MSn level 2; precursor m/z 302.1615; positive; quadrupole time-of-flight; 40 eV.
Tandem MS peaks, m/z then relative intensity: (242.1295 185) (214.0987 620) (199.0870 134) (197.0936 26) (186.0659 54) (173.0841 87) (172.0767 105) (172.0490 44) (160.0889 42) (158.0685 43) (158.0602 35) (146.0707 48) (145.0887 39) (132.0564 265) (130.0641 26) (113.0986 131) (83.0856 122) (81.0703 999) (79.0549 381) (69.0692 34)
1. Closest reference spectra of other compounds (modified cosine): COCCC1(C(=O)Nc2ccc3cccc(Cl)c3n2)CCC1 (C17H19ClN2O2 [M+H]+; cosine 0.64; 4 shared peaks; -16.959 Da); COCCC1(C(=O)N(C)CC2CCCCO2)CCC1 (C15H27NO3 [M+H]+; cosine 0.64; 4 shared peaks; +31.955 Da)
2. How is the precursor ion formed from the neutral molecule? [M+H]+
3. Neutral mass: 301.1539
4. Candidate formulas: C15H19N5O2 (+1.2 ppm), C9H25Cl2N7 (-2.1 ppm), C15H27NOS2 (+2.7 ppm), C13H18F3N5 (+9.3 ppm); 22 CHNOPSFCl formulas within 10 ppm
5. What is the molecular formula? C15H19N5O2
6. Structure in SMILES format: COCCC1(C(=O)Nc2ccc(-c3nnn[nH]3)cc2)CCC1
7. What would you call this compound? 1-(2-methoxyethyl)-N-[4-(1H-1,2,3,4-tetrazol-5-yl)phenyl]cyclobutane-1-carboxamide
